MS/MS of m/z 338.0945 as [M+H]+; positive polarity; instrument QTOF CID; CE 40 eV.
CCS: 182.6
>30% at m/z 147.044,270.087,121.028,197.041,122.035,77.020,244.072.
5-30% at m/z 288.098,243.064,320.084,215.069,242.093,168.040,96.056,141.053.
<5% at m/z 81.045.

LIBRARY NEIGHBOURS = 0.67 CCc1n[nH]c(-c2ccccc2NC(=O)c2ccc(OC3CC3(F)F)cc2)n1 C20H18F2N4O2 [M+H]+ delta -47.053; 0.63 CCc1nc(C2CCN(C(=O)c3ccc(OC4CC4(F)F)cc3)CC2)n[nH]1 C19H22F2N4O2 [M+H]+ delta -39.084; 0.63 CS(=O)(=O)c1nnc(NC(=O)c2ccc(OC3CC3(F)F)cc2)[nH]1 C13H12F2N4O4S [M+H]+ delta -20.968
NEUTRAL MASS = 337.0874
FORMULA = C15H13F2N3O4
SMILES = O=C(O)Cn1ccc(NC(=O)c2ccc(OC3CC3(F)F)cc2)n1
